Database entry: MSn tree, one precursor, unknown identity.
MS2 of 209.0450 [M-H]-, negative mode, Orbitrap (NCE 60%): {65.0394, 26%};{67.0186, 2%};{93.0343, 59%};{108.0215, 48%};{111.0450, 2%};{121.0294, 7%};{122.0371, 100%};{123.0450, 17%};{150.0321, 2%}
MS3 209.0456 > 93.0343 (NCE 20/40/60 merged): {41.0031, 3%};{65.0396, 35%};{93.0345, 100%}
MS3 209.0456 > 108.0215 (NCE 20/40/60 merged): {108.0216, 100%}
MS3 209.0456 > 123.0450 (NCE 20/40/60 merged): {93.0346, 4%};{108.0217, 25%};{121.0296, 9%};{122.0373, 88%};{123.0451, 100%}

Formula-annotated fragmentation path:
C10H9O5- -(C4H4O4)-> C6H5O-
C10H9O5- -(C4H5O3)-> C6H4O2-
C10H9O5- -(C3H2O3)-> C7H7O2-
1. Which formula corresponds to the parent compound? C10H10O5
2. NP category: Shikimates and Phenylpropanoids > Coumarins
3. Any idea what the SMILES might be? CC1OC(=O)c2c(O)ccc(O)c2C1O
4. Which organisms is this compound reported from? Paraconiothyrium sporulosum
